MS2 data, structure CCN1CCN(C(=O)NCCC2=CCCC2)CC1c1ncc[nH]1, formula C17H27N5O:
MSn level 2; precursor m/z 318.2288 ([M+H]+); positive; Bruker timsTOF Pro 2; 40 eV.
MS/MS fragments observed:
69.0451:4 83.0606:4 84.0684:20 84.0812:21 95.0862:5 99.0921:3 111.0559:22 111.0925:40 113.1081:100 155.1060:8 156.1133:8 168.1137:11 250.1909:2
